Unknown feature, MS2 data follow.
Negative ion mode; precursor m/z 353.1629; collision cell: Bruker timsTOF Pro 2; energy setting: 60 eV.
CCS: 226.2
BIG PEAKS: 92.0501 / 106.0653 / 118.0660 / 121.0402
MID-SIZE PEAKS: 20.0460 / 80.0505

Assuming [M-H]-, subtracting the adduct gives 353.1629 + 1.0073 = 354.1702 Da for the neutral.
Accurate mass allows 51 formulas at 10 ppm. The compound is C19H22N4O3 (+2.8 ppm, 11 rings plus double bonds).
My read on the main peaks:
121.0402 C6H5N2O-, loss of C13H16N2O2
118.0660 C8H8N-, loss of C11H13N3O3
106.0653 C7H8N-, loss of C12H13N3O3
92.0501 C6H6N-, loss of C13H15N3O3
80.0505 C5H6N-, loss of C14H15N3O3
Fragment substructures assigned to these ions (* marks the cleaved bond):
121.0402 *NC(=O)c1ccc(*)cn1
92.0501 *N(*)c1ccccc1
80.0505 *c1ccc(*)nc1
Pretty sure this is c1ccccc1N1CCN(CCNC(=O)c2ccc(C(=O)O)cn2)CC1 - formula checks out as C19H22N4O3.
